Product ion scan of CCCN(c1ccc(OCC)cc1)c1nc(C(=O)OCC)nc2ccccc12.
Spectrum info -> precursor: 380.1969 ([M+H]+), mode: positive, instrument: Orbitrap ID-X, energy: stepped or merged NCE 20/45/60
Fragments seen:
380.197,100 [C22H26N3O3+]
178.123,38 [C11H16NO+]
236.082,34
308.176,15 [C19H22N3O+]
150.091,15 [C9H12NO+]
324.171,14 [C19H22N3O2+]
264.113,10 [C16H14N3O+]
306.160,9 [C19H20N3O+]
